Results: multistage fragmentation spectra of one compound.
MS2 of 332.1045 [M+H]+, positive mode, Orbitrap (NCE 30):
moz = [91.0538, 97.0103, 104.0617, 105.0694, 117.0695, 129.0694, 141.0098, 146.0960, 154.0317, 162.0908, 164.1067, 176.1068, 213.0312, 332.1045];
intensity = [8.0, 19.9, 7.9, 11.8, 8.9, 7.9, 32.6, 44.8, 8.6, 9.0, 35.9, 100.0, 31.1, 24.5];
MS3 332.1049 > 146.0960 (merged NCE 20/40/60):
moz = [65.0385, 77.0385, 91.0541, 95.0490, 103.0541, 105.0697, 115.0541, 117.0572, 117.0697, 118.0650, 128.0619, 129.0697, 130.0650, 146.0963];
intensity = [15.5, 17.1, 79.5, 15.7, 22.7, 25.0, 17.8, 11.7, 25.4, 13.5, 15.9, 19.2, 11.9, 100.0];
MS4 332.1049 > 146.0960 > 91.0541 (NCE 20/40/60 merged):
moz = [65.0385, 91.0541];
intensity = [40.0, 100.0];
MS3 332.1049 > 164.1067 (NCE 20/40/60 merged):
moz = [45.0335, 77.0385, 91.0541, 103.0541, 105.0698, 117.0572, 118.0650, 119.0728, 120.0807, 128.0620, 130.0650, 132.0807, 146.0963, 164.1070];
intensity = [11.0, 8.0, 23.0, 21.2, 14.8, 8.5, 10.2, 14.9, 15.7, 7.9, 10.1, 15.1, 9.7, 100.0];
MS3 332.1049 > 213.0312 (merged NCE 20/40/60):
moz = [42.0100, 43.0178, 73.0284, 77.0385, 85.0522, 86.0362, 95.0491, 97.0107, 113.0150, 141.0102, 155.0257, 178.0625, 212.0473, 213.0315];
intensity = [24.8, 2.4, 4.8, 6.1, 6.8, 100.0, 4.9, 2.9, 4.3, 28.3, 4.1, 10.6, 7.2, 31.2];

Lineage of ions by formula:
C18H19ClNO3+ -(C8H7ClO3)-> C10H12N+ -(C3H5N)-> C7H7+
C18H19ClNO3+ -(C8H5ClO2)-> C10H14NO+
C18H19ClNO3+ -(C8H9N)-> C10H10ClO3+
Q: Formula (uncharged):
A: C18H18ClNO3
Q: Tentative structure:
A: O=C(COc1ccc(Cl)cc1)N1CCOC(c2ccccc2)C1
